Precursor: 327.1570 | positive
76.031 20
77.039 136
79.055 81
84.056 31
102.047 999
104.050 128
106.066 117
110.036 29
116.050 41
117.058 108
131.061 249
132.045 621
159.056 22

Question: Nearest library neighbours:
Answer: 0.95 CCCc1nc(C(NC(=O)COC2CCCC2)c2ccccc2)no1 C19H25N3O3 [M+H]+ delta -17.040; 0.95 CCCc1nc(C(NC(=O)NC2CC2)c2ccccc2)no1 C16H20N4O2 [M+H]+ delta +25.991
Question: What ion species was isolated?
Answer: [M+H]+
Question: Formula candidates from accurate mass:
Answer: C16H18N6O2 (+1.8 ppm), C10H20F2N6O4 (-5.2 ppm), C13H24F2N2O3S (+6.6 ppm), C12H24ClFN4O3 (-7.3 ppm), C10H23ClN6O4 (+8.6 ppm); 47 CHNOPSFCl formulas within 10 ppm
Question: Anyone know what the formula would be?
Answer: C16H18N6O2
Question: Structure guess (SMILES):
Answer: CCCc1nc(C(NC(=O)Nc2cn[nH]c2)c2ccccc2)no1
Question: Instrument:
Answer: Bruker timsTOF Pro 2
Question: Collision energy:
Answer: 60 eV
Question: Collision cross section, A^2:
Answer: 179.4
